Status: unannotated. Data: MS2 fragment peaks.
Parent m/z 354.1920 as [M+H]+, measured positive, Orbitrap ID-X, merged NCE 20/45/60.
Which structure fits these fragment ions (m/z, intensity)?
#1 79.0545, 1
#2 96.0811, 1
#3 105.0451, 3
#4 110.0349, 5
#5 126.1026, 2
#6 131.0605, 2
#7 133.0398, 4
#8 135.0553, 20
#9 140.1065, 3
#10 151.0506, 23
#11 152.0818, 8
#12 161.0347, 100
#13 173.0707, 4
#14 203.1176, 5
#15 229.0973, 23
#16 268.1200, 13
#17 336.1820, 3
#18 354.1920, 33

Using [M+H]+, the arithmetic 354.1920 - 1.0073 gives 353.1847 Da for M.
My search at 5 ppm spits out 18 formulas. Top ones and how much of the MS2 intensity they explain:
C19H23N5O2 -1.3 ppm, 100%
C11H25ClFN9O -2.1 ppm, 79%
C16H24FN5O3 -4.5 ppm, 84%
C19H23N5O2 accounts for the largest share of fragment intensity and is selected (-1.3 ppm, RDBE 11).
Working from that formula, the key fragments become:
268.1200 C14H14N5O+, loss of C5H10O
229.0973 C13H13N2O2+, loss of C6H11N3
203.1176 C12H15N2O+, loss of C7H9N3O
173.0707 C10H9N2O+, loss of C9H15N3O
161.0347 C8H5N2O2+, loss of C11H19N3
152.0818 C7H10N3O+, loss of C12H14N2O
135.0553 C7H7N2O+, loss of C12H17N3O
133.0398 C7H5N2O+, loss of C12H19N3O
110.0349 C4H4N3O+, loss of C15H20N2O
Suggested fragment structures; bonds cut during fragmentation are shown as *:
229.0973 *C(=O)c1ccc2c(c1)[nH]c(=O)n2C1CCCC1
203.1176 *c1ccc2c(c1)[nH]c(=O)n2C1CCCC1
161.0347 *C(=O)c1ccc2c(c1)[nH]c(=O)n2*
152.0818 *C(=O)Nc1cc(C(C)C)[nH]n1
Pretty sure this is CC(C)c1cc(NC(=O)c2ccc3c(c2)[nH]c(=O)n3C2CCCC2)n[nH]1 - formula checks out as C19H23N5O2.
